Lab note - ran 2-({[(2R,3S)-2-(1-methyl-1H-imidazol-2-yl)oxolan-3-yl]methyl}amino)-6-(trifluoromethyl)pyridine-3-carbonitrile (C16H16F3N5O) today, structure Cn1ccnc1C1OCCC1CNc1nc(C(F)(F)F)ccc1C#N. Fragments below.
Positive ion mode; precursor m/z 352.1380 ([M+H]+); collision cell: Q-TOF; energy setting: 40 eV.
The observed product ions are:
#m/z	Intensität	Zuordnung
95.0608	3	C5H7N2+
107.0613	4
120.0686	3
121.0760	2	C7H9N2+
122.0848	13
123.0923	26
133.0767	4
134.0846	3
135.0924	30
147.0923	4
153.1030	100	C8H13N2O+
165.1025	7	C9H13N2O+
180.0372	7	C8H4F2N3+
200.0435	23	C8H5F3N3+
CCS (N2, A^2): 172.8
